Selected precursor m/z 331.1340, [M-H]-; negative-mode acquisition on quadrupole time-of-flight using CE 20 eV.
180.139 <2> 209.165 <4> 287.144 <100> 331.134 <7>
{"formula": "C14H24N2O5S", "precursor_ion": "C14H23N2O5S-", "fragments": "287.144 C13H23N2O3S-; 209.165 C12H21N2O-", "neutral_losses": "CO2 (carbon dioxide) to 287.144", "smiles": "CS(=O)(=O)N1CCC(NC(=O)C2(C(=O)O)CCCCC2)CC1"}
